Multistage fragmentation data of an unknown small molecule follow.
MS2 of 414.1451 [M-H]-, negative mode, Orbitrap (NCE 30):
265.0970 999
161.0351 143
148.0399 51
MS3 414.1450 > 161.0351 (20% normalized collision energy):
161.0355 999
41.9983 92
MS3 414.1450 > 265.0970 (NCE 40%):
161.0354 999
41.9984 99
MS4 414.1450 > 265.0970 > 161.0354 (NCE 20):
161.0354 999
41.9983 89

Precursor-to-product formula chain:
C24H20N3O4- -(C16H15NO2)-> C8H5N2O2-
C24H20N3O4- -(C8H7NO2)-> C16H13N2O2- -(C8H8)-> C8H5N2O2-
Question: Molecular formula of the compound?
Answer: C24H21N3O4
Question: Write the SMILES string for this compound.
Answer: O=C(NO)c1ccc(Cn2c(=O)n(CCc3ccccc3)c(=O)c3ccccc32)cc1
